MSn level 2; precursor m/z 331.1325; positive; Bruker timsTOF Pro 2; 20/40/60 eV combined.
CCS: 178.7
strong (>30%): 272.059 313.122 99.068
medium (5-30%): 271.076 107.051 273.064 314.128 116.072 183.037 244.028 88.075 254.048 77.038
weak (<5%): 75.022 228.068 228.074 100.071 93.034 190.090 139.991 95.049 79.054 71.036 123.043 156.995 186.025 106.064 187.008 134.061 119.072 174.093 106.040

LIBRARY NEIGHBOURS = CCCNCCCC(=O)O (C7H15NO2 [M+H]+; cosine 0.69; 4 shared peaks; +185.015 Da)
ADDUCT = [M+H]+
NEUTRAL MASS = 330.1249
FORMULA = C14H22N2O5S
SMILES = CC(C)NS(=O)(=O)c1ccc(OCC(=O)NCCCO)cc1
